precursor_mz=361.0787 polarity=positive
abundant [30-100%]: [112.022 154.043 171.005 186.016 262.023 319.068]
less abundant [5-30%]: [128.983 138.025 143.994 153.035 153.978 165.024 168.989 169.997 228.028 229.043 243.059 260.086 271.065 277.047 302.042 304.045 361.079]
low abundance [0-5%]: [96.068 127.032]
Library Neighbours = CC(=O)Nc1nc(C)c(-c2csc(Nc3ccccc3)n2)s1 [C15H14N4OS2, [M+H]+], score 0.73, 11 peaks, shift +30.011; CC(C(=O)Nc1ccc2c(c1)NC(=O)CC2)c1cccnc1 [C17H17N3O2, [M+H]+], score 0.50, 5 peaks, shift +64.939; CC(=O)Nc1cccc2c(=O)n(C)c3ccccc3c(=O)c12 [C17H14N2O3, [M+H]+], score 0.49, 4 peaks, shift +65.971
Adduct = [M+H]+
Candidate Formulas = C16H16N4O2S2 (-0.1 ppm), C11H8F4N8O2 (+2.2 ppm), C18H14ClF5 (+2.8 ppm), C11H16F3N2O6P (+4.5 ppm); 70 CHNOPSFCl formulas within 5 ppm
Formula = C16H16N4O2S2
Fragments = 319.068 C14H15N4OS2+; 302.042 C14H12N3OS2+; 138.025 C6H6N2S+
Groups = amide; methoxy; aniline nitrogen; benzene ring; thiazole
Smiles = COc1ccccc1Nc1nc(-c2sc(NC(C)=O)nc2C)cs1
Instrument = Orbitrap ID-X
Collision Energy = NCE 45
